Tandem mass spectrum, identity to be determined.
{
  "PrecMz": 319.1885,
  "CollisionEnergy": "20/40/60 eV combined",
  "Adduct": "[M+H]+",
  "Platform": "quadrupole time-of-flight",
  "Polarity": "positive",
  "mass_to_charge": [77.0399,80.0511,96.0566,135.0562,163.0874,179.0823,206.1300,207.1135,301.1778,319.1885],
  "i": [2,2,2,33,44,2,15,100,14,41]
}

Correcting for [M+H]+, the parent compound comes out at 319.1885 - 1.0073 = 318.1812 Da.
Formula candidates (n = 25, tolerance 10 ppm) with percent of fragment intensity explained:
C10H25F3N6S -0.4 ppm, 43%
C12H23FN6O3 -1.1 ppm, 100%
C15H22N6O2 +2.5 ppm, 100%
C10H23ClN10 +5.2 ppm, 93%
C16H31O2PS +9.4 ppm, 52%
Equal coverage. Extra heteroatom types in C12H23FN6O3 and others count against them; C15H22N6O2 stands (+2.5 ppm, RDBE 8).
Assigned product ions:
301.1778 C15H21N6O+, loss of water (H2O)
207.1135 C11H15N2O2+, loss of C4H8N4
206.1300 C11H16N3O+, loss of C4H7N3O
163.0874 C9H11N2O+, loss of C6H12N4O
135.0562 C7H7N2O+, loss of C8H16N4O
Candidate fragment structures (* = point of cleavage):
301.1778 *C(C)Cc1c(C(=O)NCc2nc(C)n[nH]2)nn(CC)c1C(*)C
207.1135 *C(=O)c1nn(CC)c2c1CC(C)OC2C
Final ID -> c12c(C(=O)NCc3nc(C)n[nH]3)nn(CC)c1C(C)OC(C)C2 | C15H22N6O2
